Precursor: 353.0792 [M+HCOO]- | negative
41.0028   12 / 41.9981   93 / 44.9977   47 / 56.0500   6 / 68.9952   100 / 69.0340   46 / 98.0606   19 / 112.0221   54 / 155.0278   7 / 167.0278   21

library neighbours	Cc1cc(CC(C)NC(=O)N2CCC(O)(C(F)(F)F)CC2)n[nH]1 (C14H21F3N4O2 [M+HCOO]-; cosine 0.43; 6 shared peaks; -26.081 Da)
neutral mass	308.0806
candidate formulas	C13H19F2O2PS (-0.5 ppm), C12H15F3N2O2S (+1.2 ppm), C8H17N6O3PS (-3.4 ppm); 34 CHNOPSFCl formulas within 5 ppm
formula	C12H15F3N2O2S
smiles	Cc1cscc1NC(=O)N1CCC(O)(C(F)(F)F)CC1
instrument	Orbitrap ID-X
collision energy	NCE 60
